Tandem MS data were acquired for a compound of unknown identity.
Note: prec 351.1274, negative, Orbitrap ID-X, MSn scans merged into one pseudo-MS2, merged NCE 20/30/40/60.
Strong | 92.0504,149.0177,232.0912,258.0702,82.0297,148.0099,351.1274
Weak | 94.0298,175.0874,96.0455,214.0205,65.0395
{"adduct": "[M-H]-", "neutral_mass": "352.1358", "precursor_ion": "C19H19N4OS-", "fragments": "258.0702 C13H12N3OS-, 232.0912 C12H14N3S-, 149.0177 C7H5N2S-, 92.0504 C6H6N-, 82.0297 C4H4NO-", "formula": "C19H20N4OS", "rdbe": "12", "groups": "amide; tertiary amine; benzene ring; piperazine; thiazole", "smiles": "O=C(CN1CCN(c2nc3ccccc3s2)CC1)Nc1ccccc1"}
